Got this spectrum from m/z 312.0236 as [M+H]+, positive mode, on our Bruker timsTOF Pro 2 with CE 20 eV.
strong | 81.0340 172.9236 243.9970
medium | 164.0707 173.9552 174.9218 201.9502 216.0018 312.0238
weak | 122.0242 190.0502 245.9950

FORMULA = C13H14BrNO3
SMILES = CC(C)N(Cc1ccco1)C(=O)c1coc(Br)c1
NAME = 5-bromo-N-[(furan-2-yl)methyl]-N-(propan-2-yl)furan-3-carboxamide
